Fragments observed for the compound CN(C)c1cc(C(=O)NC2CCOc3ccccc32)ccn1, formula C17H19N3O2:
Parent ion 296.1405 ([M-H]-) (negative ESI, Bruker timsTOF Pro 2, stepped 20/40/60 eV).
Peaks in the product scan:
118.030 (17), 164.083 (17), 224.054 (3), 224.060 (5), 268.109 (100), 296.141 (56)
CCS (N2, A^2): 177.0
